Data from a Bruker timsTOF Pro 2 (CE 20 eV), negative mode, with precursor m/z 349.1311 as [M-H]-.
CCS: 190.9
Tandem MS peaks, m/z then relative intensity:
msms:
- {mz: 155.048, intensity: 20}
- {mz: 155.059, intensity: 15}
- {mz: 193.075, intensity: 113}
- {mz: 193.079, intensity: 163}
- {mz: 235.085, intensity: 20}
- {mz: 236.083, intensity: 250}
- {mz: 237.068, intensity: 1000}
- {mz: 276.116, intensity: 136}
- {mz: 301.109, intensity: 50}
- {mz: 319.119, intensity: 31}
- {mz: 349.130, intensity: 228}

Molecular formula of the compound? C19H18N4O3. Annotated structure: NC(=O)C1COCCN1C(=O)c1ccc(-n2cnc3ccccc32)cc1.
